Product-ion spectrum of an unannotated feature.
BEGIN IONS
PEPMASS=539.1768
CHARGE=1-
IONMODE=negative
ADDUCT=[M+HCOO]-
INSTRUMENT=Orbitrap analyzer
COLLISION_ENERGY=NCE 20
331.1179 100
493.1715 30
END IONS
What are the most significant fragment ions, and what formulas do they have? 493.1715 C24H29O11-; 331.1179 C18H19O6-
Q: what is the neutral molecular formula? C24H30O11
How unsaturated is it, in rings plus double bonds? 10
Class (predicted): Lipids and lipid-like molecules > Prenol lipids
Compound: Syringopicroside
Proposed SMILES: CC1C(=O)CC2C(C(=O)OCCc3ccc(O)cc3)=COC(OC3OC(CO)C(O)C(O)C3O)C12
